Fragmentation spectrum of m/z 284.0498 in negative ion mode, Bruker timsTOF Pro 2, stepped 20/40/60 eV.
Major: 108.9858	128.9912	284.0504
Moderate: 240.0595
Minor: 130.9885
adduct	[M-H]-
formula	C13H13ClFNO3
fragments	240.0595 C12H12ClFNO-, 128.9912 C6H3ClF-
name	1-(4-chloro-2-fluorobenzoyl)piperidine-4-carboxylic acid
smiles	O=C(O)C1CCN(C(=O)c2ccc(Cl)cc2F)CC1
